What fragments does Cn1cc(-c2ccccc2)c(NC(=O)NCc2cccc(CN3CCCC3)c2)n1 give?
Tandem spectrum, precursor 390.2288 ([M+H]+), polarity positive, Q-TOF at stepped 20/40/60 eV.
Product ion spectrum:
390.2290  100
191.1552  86
302.1298  55
105.0708  39
319.1565  20
146.0613  17
120.0816  16
276.1507  13
301.1251  12
174.1286  11
174.1030  11
217.1344  9
287.1059  9
173.0953  7
284.1194  6
259.1158  6
103.0549  6
